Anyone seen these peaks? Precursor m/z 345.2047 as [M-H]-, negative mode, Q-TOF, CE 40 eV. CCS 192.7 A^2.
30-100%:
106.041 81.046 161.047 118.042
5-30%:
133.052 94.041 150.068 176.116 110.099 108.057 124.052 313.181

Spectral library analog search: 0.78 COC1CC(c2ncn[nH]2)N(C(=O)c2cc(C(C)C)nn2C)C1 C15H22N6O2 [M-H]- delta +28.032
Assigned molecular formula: C17H26N6O2
Structure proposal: C(C)C(CC)n1nc(C)cc1C(=O)N1CC(OC)CC1c1ncn[nH]1
